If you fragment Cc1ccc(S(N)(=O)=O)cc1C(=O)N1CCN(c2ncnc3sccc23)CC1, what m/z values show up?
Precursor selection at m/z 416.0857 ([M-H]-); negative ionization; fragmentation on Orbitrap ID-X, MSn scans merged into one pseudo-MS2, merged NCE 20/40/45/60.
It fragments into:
416.0856:44[C18H18N5O3S2-] 239.0494:55[C10H11N2O3S-] 224.0260:24 208.0073:60[C9H6NO3S-] 176.0285:100[C8H6N3S-] 170.0280:38[C7H8NO2S-] 162.0561:23 159.0564:10 150.0130:37[C6H4N3S-] 149.0178:66[C7H5N2S-] 135.0022:9[C6H3N2S-] 134.0612:29[C8H8NO-] 117.0459:9 107.9914:9[C5H2NS-] 106.0663:14[C7H8N-] 79.9810:65[H2NO2S-] 78.9733:20[HNO2S-] 63.9623:9[O2S-] 61.9705:22[NOS-] 57.9756:8
